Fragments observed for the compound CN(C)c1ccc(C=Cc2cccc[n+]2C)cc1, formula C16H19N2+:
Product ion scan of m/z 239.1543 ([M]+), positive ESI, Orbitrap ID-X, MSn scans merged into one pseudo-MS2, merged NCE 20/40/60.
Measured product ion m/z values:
m/z                   relative abundance
118.0651              17
134.0963              22
146.0964              10
178.0652              34
207.0918              49
209.1074              20
223.1231              100
239.1544              94
